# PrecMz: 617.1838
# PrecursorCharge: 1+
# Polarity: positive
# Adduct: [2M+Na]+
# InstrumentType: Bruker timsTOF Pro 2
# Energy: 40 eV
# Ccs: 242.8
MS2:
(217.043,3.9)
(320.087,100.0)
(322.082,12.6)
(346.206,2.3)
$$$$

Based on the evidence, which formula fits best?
C13H19N3OS2
Structure, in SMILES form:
Cc1csc(C(NC(=O)N2CCSCC2)C2CC2)n1
